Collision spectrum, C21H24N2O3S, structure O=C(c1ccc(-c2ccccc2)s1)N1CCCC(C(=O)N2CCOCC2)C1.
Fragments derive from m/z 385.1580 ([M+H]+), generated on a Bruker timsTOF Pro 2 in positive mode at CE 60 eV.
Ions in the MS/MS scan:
strong (>30%): 115.0546 187.0215 [C11H7OS+]
medium (5-30%): 159.0266 [C10H7S+]
weak (<5%): 114.0554 [C5H8NO2+]
